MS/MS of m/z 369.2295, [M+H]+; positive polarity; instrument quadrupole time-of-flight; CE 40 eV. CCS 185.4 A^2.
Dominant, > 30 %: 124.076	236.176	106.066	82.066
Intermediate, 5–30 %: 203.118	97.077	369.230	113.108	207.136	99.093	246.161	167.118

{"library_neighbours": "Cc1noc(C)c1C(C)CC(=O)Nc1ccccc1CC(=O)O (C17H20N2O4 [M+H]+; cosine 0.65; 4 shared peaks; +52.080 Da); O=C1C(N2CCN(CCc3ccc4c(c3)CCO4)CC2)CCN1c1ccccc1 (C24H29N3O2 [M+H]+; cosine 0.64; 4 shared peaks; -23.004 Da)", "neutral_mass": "368.2212", "formula": "C21H28N4O2", "precursor_ion": "C21H29N4O2+", "fragments": "236.176 C13H22N3O+; 203.118 C12H15N2O+; 124.076 C7H10NO+; 106.066 C7H8N+; 82.066 C5H8N+", "smiles": "Cc1noc(C)c1CCN1CCN(C2CCN(c3ccccc3)C2=O)CC1"}
